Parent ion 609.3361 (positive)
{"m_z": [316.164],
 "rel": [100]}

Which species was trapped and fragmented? [2M+Na]+. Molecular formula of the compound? C15H23N3O3. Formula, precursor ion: C30H46N6NaO6+. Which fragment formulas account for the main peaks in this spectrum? 316.164 C15H23N3NaO3+. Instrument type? Bruker timsTOF Pro 2. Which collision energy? 40 eV. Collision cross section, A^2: 242.6.
